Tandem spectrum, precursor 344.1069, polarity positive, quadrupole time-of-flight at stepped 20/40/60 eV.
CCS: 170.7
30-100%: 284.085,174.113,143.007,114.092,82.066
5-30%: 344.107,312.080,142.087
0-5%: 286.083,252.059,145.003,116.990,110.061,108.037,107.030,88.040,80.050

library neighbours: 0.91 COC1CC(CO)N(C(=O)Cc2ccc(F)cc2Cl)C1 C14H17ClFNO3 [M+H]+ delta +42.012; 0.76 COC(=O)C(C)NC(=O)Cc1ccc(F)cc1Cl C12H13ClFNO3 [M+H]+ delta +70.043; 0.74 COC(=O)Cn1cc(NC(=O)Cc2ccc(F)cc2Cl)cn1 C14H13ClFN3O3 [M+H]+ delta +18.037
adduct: [M+H]+
candidate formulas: C8H17F4N3O7 (-1.9 ppm), C16H19ClFNO4 (+2.8 ppm), C10H14FN9O2S (+6.1 ppm); 77 CHNOPSFCl formulas within 10 ppm
formula: C16H19ClFNO4
precursor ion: C16H20ClFNO4+
smiles: COC(=O)C1CC(OC)CCN1C(=O)Cc1c(F)cccc1Cl
